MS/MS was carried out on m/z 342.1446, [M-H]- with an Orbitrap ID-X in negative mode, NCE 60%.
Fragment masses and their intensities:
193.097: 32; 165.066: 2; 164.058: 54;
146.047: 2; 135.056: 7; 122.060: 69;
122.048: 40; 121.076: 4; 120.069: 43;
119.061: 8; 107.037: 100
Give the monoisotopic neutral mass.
343.1532
What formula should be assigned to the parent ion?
C18H20N3O4-
Note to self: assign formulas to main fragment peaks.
164.058 C8H8N2O2-; 122.060 C7H8NO-; 122.048 C6H6N2O-; 120.069 C7H8N2-; 107.037 C6H5NO-
What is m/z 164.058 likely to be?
C8H8N2O2-
From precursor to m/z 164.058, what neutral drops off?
C10H12NO2
Formula:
C18H21N3O4
Double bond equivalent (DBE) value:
10
Which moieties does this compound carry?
ester, methoxy, urea, benzene ring, pyridine
Top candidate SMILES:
CCOC(=O)c1cc(NC(=O)Nc2cccc(OC)c2)c(C)nc1C
